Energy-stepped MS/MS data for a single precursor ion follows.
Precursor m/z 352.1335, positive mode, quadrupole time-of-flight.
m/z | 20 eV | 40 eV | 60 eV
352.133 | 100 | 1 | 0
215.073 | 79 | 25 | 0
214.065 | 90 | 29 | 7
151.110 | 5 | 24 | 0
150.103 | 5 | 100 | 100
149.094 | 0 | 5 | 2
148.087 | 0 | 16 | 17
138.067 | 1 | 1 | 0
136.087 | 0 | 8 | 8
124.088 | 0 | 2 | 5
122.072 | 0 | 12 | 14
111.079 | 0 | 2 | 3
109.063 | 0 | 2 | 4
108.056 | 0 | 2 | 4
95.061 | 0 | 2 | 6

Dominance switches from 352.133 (C16H22N3O4S+) to 150.103 (C8H12N3+) across the collision energy range.
ADDUCT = [M+H]+
FORMULA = C16H21N3O4S
SMILES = CCOc1ccc(OC(C)c2nnc3n2CCS(=O)(=O)CC3)cc1
